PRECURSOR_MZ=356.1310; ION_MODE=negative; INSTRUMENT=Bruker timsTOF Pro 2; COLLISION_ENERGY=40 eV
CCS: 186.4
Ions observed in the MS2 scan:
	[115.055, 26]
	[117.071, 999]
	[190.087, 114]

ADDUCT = [M-H]-
CANDIDATE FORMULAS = C20H20FNO4 (+1.8 ppm), C15H29ClFNOS2 (+5.5 ppm), C14H29FNO2PS2 (+6.0 ppm), C18H28ClNS2 (+8.7 ppm); 70 CHNOPSFCl formulas within 10 ppm
FORMULA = C20H20FNO4
FRAGMENTS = 190.087 C11H12NO2-; 117.071 C9H9-
GROUPS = carboxylic acid; amide; methoxy; benzene ring; pyrrolidine; aryl fluoride
SMILES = COC(C(=O)N1CC(C(=O)O)C(c2ccccc2)C1)c1ccc(F)cc1
